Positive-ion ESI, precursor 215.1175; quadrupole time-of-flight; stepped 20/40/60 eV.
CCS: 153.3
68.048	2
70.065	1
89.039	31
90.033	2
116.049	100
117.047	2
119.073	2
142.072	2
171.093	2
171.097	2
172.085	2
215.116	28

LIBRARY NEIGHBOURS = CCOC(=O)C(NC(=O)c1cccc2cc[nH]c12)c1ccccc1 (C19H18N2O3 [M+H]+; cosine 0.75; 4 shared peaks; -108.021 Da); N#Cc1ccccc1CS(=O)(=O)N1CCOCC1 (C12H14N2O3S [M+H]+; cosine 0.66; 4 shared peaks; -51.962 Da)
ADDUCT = [M+H-CH3OH]+
CANDIDATE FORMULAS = C14H18N2O2 (-1.6 ppm), C9H19ClN6 (+1.9 ppm), C12H23O3P (-8.3 ppm), C13H23ClO2 (-9.0 ppm); 10 CHNOPSFCl formulas within 10 ppm
FORMULA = C14H18N2O2
PRECURSOR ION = C13H15N2O+
FRAGMENTS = 116.049 C8H6N+, 89.039 C7H5+
NAME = 4-{[(2S,4S)-2-(hydroxymethyl)-4-methoxypyrrolidin-1-yl]methyl}benzonitrile
SMILES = c1cc(C#N)ccc1CN1CC(OC)CC1CO
